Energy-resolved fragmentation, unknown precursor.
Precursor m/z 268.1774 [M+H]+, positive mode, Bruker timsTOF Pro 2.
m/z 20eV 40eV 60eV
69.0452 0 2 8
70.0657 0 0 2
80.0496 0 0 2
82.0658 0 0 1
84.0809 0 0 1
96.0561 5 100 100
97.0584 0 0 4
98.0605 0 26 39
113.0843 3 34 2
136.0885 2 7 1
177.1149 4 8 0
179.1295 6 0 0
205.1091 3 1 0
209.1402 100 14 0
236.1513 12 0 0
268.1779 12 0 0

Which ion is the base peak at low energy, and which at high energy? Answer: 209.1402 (C10H17N4O+) and 96.0561 (C4H6N3+), respectively.
- List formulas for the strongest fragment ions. 236.1513 C11H18N5O+; 209.1402 C10H17N4O+; 98.0605 C5H8NO+; 96.0561 C4H6N3+
- Neutral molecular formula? C12H21N5O2
- Best-matching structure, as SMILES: CNC(=O)C1(COC)CCCN1Cc1cnn(C)n1
- Molecule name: 2-(methoxymethyl)-N-methyl-1-[(2-methyl-2H-1,2,3-triazol-4-yl)methyl]pyrrolidine-2-carboxamide
